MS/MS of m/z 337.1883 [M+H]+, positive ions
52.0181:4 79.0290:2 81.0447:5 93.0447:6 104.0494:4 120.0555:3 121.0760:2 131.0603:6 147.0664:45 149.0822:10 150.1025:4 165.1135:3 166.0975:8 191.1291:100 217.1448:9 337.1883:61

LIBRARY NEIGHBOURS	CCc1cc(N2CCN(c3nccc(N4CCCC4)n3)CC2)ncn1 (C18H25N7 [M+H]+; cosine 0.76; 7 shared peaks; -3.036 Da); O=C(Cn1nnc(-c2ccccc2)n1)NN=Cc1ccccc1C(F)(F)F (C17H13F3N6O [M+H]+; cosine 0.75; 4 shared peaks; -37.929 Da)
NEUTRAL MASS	336.1811
CANDIDATE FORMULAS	C17H20N8 (-0.2 ppm), C19H23F3N2 (-0.9 ppm), C14H21FN8O (-3.6 ppm); 12 CHNOPSFCl formulas within 5 ppm
FORMULA	C17H20N8
PRECURSOR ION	C17H21N8+
FRAGMENTS	217.1448 C12H17N4+, 191.1291 C10H15N4+, 150.1025 C8H12N3+, 149.0822 C7H9N4+, 147.0664 C7H7N4+, 131.0603 C8H7N2+, 81.0447 C4H5N2+
SMILES	N#Cc1nccnc1N1CCN(c2nccc(N3CCCC3)n2)CC1
INSTRUMENT	Orbitrap ID-X, MSn scans merged into one pseudo-MS2
COLLISION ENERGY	NCE 20/40/60 merged
